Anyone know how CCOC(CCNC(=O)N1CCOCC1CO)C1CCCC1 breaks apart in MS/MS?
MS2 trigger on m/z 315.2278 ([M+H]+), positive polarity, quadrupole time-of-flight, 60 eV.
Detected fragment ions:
100.0763; 100 "C5H10NO+"
70.0654; 89 "C4H8N+"
118.0873; 68 "C5H12NO2+"
144.0662; 39 "C6H10NO3+"
67.0547; 28 "C5H7+"
82.0658; 22 "C5H8N+"
72.0810; 19 "C4H10N+"
114.0561; 15 "C5H8NO2+"
70.0292; 14 "C3H4NO+"
74.0606; 12 "C3H8NO+"
80.0504; 9 "C5H6N+"
81.0702; 8 "C6H9+"
Collision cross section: 176.5
